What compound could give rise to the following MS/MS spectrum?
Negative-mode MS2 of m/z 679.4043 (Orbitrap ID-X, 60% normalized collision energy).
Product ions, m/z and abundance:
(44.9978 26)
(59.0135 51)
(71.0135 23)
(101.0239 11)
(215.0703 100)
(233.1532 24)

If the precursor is [M+HCOO]-, then M = 679.4043 - 44.9982 = 634.4061 Da.
5 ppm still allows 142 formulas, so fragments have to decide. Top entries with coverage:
C40H58O4S +0.8 ppm, 100%
C33H50N10O3 -1.0 ppm, 100%
C32H54N6O7 +1.1 ppm, 100%
C36H58O9 -3.1 ppm, 100%
Coverage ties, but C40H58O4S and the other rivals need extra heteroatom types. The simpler C36H58O9 is right (-3.1 ppm; RDBE 8).
Interpretation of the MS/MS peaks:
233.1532 C15H21O2-, loss of C22H38O9
101.0239 C4H5O3-, loss of C33H54O8
71.0135 C3H3O2-, loss of C34H56O9
59.0135 C2H3O2-, loss of C35H56O9; acetate or sugar cross-ring ion
44.9978 CHO2-, loss of C36H58O9
Rough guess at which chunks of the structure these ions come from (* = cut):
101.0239 *C(O)C(O)C(*)CO
71.0135 *C(O)C(*)CO
Class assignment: Lipids and lipid-like molecules > Steroids and steroid derivatives > Cucurbitacins
Record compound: Momordicoside L [C36H58O9] CC(CC=CC(C)(C)O)C1CCC2(C)C3C(OC4OC(CO)C(O)C(O)C4O)C=C4C(CCC(O)C4(C)C)C3(C=O)CCC12C
